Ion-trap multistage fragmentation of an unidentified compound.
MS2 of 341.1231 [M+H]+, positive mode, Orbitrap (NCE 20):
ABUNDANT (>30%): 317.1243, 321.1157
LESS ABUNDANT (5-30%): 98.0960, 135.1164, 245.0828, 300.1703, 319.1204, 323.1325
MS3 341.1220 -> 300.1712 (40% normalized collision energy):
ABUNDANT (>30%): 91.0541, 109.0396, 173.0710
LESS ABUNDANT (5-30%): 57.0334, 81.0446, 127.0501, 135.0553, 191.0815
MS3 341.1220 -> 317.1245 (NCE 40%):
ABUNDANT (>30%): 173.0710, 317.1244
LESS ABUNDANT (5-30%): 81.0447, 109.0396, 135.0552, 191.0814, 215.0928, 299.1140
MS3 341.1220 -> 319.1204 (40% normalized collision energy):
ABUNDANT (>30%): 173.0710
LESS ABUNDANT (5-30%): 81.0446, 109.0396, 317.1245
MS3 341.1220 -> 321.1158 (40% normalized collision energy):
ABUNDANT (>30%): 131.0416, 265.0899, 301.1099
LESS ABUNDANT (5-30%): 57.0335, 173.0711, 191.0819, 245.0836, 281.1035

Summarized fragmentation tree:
C15H16F3N4O2+ -(FH)-> C15H15F2N4O2+
1. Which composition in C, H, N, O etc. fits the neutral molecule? C15H15F3N4O2
2. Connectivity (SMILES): CCC(=O)Nc1ccc(NC(=O)c2cc(C(F)(F)F)nn2C)cc1
